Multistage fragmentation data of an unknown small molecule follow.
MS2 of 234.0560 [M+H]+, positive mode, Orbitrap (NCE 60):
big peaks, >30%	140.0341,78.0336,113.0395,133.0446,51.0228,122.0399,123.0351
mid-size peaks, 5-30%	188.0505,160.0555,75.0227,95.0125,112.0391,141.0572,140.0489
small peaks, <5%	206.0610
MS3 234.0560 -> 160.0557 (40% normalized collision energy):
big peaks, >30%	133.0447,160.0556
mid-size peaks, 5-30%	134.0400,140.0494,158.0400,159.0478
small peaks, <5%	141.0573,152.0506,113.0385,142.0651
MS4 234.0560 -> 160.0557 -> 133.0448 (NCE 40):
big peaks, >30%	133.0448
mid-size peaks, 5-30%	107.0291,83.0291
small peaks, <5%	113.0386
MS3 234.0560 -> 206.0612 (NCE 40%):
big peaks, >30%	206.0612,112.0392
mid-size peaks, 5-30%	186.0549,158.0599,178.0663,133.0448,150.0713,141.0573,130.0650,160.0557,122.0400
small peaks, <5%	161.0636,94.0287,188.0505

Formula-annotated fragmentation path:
C12H9FNO3+ -(C2H2O3)-> C10H7FN+ -(CHN)-> C9H6F+
C12H9FNO3+ -(CO)-> C11H9FNO2+
What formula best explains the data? C12H8FNO3. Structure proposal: O=C(O)c1ccc(=O)n(-c2cccc(F)c2)c1.
